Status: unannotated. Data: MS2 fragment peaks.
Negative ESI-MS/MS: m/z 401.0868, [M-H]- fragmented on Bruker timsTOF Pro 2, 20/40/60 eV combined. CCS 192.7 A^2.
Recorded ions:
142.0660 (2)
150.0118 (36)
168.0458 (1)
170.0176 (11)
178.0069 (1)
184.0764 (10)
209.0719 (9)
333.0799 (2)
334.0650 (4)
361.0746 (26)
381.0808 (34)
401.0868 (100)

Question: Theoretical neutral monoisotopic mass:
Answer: 402.0947
Question: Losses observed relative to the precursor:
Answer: FH (hydrogen fluoride) to 381.0808
Question: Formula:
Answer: C21H17ClF2N2O2
Question: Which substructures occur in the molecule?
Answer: amide; benzene ring; pyridine; aryl chloride
Question: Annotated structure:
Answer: Cc1[nH]c(=O)c(C(=O)NCC(F)(F)c2ccc(Cl)cc2)cc1-c1ccccc1
